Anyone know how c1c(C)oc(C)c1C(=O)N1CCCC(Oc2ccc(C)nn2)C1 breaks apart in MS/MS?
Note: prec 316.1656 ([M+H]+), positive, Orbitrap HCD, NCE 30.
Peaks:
123.044 100
206.118 27
243.074 5
260.101 4
316.164 3
